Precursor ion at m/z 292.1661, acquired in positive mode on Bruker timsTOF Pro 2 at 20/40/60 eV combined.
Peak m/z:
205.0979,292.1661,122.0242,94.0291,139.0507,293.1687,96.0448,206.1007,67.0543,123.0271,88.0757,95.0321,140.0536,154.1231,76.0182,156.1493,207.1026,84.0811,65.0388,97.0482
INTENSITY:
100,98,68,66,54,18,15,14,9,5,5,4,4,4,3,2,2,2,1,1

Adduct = [M+H]+
Neutral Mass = 291.1583
Candidate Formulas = C8H21N9OS (-0.5 ppm), C15H21N3O3 (+1.8 ppm), C10H21F4N3O2 (+6.3 ppm); 14 CHNOPSFCl formulas within 10 ppm
Formula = C15H21N3O3
Fragments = 205.0979 C11H13N2O2+, 139.0507 C6H7N2O2+, 122.0242 C6H4NO2+, 96.0448 C5H6NO+, 94.0291 C5H4NO+
Smiles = O=C(NC1CCCC1N1CCC(O)C1)c1cncc(O)c1
